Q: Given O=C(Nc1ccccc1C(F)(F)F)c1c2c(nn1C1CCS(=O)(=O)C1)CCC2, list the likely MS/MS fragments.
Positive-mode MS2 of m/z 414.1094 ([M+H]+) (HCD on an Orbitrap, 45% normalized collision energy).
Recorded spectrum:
109.0760  4 <C6H9N2+>, 119.0161  27 <C4H7O2S+>, 135.0553  38 <C7H7N2O+>, 153.0659  100, 161.0711  7 <C9H9N2O+>,
189.1023  4 <C11H13N2O+>, 253.0643  33 <C11H13N2O3S+>, 256.0885  6 <C14H11FN3O+>
